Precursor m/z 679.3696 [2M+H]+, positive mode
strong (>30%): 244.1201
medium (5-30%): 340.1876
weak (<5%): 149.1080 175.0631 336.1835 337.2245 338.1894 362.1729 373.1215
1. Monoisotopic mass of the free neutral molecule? 339.1808
2. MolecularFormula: C17H21N7O
3. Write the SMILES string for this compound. Cc1cc(C)n2nc(C(=O)N3CCCC3c3cn(C)nc3C)nc2n1
4. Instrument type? Bruker timsTOF Pro 2
5. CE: 40 eV
6. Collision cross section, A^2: 252.2
